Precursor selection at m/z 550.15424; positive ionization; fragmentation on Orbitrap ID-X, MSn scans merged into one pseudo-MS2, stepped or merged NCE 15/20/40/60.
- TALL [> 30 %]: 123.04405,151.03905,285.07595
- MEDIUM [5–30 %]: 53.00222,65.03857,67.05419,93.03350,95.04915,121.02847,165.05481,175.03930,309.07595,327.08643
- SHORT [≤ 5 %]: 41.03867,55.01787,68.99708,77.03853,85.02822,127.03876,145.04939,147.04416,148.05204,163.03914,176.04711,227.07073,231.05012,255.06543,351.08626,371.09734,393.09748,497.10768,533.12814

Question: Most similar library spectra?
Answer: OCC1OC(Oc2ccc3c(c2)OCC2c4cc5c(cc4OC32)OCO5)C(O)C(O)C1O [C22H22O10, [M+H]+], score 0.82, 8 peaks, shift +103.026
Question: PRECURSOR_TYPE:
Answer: [M+NH4]+
Question: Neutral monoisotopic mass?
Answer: 532.1217
Question: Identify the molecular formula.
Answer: C25H24O13
Question: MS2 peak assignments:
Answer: 285.07595 C16H13O5+, 175.03930 C10H7O3+, 151.03905 C8H7O3+, 123.04405 C7H7O2+, 53.00222 C3HO+
Question: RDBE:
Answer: 14
Question: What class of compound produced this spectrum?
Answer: Furanoisoflavonoids
Question: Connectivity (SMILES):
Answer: O=C(O)CC(=O)OCC1OC(Oc2ccc3c(c2)OCC2c4cc5c(cc4OC32)OCO5)C(O)C(O)C1O
